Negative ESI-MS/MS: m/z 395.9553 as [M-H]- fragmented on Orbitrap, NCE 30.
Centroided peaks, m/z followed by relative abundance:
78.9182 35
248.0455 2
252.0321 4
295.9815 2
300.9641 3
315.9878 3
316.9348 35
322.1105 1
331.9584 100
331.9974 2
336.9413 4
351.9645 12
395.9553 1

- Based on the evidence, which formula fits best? C15H10BrClFN3O2
- Putative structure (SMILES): Cn1cnc2c(F)c(Nc3ccc(Br)cc3Cl)c(C(=O)O)cc21
